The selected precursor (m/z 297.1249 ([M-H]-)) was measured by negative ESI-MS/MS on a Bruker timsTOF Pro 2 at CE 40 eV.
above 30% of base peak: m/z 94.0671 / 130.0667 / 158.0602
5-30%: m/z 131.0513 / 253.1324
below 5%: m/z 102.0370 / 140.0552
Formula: C17H18N2O3
Groups: carboxylic acid, amide, benzene ring
Smiles: c1ccc2c(c1)CN(C(=O)c1ccc(C)n1C)C(C(=O)O)C2
